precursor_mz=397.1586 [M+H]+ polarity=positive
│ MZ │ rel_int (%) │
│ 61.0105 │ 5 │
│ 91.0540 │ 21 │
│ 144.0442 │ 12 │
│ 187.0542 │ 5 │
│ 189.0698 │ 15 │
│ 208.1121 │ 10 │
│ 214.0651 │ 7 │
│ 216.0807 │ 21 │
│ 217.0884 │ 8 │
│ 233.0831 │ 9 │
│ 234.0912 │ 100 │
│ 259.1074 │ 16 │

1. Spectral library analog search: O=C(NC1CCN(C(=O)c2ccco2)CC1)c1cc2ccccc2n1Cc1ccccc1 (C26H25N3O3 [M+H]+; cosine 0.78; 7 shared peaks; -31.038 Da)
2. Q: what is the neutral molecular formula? C22H24N2O3S
3. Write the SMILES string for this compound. c12ccccc1n(Cc1ccccc1)c(C(=O)NC(CCSC)C(=O)OC)c2
4. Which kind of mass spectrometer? Orbitrap ID-X, MSn scans merged into one pseudo-MS2
5. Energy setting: merged NCE 15/20/40/60
